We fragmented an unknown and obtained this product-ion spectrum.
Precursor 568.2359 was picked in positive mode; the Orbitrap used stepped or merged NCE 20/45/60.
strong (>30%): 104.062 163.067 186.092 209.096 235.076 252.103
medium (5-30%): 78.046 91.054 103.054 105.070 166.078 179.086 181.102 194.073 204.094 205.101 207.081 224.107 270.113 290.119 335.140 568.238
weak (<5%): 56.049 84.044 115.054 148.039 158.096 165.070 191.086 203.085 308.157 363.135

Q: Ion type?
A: [M+H]+
Q: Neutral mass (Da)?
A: 567.2282
Q: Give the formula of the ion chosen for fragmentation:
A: C32H31FN5O4+
Q: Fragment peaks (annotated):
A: 235.076 C16H11O2+, 209.096 C15H13O+, 186.092 C12H12NO+
Q: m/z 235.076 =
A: C16H11O2+
Q: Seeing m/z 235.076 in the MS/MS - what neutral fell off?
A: C16H20FN5O2
Q: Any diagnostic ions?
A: 91.054 = benzyl/tropylium
Q: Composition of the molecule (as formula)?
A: C32H30FN5O4
Q: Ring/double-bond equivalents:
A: 20
Q: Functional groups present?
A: lactam; imide; tertiary amine; aniline nitrogen; nitrile; benzene ring; piperazine
Q: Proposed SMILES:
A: N#Cc1ccc(N2CCN(Cc3ccc(COc4cccc5c4CN(C4CCC(=O)NC4=O)C5=O)cc3)CC2)c(F)c1
Q: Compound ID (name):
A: Mezigdomide
